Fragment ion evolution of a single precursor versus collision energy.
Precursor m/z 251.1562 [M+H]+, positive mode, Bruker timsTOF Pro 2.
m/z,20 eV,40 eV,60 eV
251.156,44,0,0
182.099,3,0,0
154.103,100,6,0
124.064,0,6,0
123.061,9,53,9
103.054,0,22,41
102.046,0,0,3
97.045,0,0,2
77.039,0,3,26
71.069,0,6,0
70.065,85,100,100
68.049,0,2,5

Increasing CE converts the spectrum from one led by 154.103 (C9H13FN+) to one led by 70.065 (C4H8N+).
1. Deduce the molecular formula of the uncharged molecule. C14H19FN2O
2. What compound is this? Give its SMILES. CN(CCc1ccccc1F)C(=O)C1CCCN1
